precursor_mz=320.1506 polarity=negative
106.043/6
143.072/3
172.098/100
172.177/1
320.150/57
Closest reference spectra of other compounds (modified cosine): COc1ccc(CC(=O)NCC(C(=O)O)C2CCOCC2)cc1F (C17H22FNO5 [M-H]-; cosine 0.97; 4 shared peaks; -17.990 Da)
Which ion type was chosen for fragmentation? [M-H]-
Neutral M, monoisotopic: 321.1576
Which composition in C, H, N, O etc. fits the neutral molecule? C17H23NO5
MS2 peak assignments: 172.098 C8H14NO3-, 106.043 C7H6O-
Anyone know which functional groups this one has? carboxylic acid, amide, methoxy, benzene ring
2D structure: COc1ccccc1CC(=O)NCC(C(=O)O)C1CCOCC1
Compound: 3-[2-(2-methoxyphenyl)acetamido]-2-(oxan-4-yl)propanoic acid
Instrument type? Bruker timsTOF Pro 2
Collision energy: 20/40/60 eV combined
Collision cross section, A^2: 175.2
